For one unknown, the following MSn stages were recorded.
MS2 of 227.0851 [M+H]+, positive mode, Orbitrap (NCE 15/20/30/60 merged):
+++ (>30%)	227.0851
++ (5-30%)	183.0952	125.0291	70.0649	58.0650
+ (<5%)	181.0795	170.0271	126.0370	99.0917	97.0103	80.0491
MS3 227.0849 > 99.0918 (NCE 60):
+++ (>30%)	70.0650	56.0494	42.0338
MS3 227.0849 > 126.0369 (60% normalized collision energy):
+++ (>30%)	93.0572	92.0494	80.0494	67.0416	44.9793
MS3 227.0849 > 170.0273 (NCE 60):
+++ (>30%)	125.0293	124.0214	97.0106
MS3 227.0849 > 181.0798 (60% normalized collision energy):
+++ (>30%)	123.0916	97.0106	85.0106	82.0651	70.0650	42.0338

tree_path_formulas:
C10H15N2O2S+ -(C5H4O2S)-> C5H11N2+
C10H15N2O2S+ -(C4H7NO2)-> C6H8NS+
C10H15N2O2S+ -(C3H7N)-> C7H8NO2S+
C10H15N2O2S+ -(CH2O2)-> C9H13N2S+
formula: C10H14N2O2S
smiles: CN1CCN(c2ccc(C(=O)O)s2)CC1
